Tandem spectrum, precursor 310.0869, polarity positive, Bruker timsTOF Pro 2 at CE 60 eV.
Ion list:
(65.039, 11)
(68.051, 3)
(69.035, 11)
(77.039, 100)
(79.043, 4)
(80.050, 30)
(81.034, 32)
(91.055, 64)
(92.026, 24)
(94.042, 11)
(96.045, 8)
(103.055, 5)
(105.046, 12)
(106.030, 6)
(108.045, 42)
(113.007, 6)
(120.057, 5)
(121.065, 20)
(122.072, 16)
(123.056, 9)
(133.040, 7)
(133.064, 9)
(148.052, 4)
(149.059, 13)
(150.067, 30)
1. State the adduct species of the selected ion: [M+H]+
2. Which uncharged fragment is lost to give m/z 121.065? C5H7N3O3S
3. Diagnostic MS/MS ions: 77.039 = phenyl
4. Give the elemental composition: C13H15N3O4S
5. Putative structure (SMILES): O=S(=O)(Nc1noc(C2CC2)n1)c1cccc(OCC)c1
6. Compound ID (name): N-(5-cyclopropyl-1,2,4-oxadiazol-3-yl)-3-ethoxybenzene-1-sulfonamide
